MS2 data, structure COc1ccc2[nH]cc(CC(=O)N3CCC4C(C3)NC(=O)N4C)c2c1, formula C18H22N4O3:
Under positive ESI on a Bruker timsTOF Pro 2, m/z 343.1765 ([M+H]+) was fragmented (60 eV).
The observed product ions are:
strong (>30%): 160.0768 [C10H10NO+] 145.0532 117.0584 [C8H7N+]
medium (5-30%): 125.0719 [C6H9N2O+]
weak (<5%): 156.1145 [C7H14N3O+] 90.0471 89.0392 82.0660 [C5H8N+]
Ion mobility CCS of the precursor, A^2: 170.8
